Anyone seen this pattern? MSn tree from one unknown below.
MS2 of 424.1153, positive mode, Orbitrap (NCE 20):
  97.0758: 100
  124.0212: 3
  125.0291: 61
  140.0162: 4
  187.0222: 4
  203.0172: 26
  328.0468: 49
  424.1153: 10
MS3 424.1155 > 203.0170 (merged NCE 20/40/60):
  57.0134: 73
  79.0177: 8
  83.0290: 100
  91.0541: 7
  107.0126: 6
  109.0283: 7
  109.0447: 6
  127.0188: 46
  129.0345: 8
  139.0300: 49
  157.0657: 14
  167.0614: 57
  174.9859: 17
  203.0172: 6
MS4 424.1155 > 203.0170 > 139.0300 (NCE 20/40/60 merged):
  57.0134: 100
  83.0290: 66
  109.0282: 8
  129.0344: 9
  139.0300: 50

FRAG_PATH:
C19H23FN3O3S2+ -(C11H15N3S)-> C8H8FO3S+
ADDUCT	[M+H]+
FORMULA	C19H22FN3O3S2
SMILES	CCOc1ccc(S(=O)(=O)NCC(c2ccsc2)n2nc(C)cc2C)cc1F
